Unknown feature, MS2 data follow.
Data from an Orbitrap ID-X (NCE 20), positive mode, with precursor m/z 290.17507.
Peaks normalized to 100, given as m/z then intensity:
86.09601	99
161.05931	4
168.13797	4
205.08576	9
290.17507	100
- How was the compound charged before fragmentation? [M+H]+
- Determine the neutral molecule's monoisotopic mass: 289.1678
- What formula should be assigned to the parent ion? C17H24NO3+
- Assigned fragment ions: 205.08576 C12H13O3+, 168.13797 C10H18NO+, 86.09601 C5H12N+
- Formula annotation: C17H23NO3
- Groups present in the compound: amide; benzene ring; piperidine
- Canonical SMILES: O=C(CCCCc1ccc2c(c1)OCO2)N1CCCCC1
- What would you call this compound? Tetrahydropiperine
